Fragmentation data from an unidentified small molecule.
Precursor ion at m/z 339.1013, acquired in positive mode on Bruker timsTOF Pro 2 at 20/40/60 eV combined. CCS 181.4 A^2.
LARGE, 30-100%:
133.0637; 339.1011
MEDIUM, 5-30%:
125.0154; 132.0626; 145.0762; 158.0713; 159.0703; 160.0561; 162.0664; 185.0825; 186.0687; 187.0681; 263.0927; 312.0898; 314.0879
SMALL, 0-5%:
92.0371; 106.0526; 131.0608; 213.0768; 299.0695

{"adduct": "[M+H]+", "formula": "C18H15ClN4O", "smiles": "C#CCN(Cc1ccccc1Cl)C(=O)c1cnc2c(c1)ncn2C"}
